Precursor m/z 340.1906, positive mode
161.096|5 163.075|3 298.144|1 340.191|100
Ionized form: [M+H]+. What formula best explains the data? C21H25NO3. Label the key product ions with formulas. 161.096 C11H13O+. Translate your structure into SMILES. CCCc1cc2c(cc1NC(=O)c1ccc(C(C)(C)C)cc1)OCO2. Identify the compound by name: 4-tert-butyl-N-(6-propyl-1,3-benzodioxol-5-yl)benzamide. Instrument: Orbitrap ID-X. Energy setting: 20% (normalized).
